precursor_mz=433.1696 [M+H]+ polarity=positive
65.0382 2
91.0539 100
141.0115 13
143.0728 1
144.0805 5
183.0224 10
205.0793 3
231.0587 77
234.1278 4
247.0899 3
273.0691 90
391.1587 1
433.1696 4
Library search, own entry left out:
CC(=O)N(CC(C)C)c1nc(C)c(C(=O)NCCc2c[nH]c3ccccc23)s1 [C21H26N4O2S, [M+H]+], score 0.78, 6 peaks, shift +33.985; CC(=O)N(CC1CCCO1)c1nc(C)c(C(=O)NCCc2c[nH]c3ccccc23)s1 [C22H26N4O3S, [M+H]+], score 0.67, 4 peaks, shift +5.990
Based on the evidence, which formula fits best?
C24H24N4O2S
Assign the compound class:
Indoles and derivatives / Indoles
Annotated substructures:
amide; benzene ring; indole; thiazole
Please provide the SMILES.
CC(=O)N(Cc1ccccc1)c1nc(C)c(C(=O)NCCc2c[nH]c3ccccc23)s1
MS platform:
Orbitrap ID-X
Energy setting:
stepped or merged NCE 20/30/60
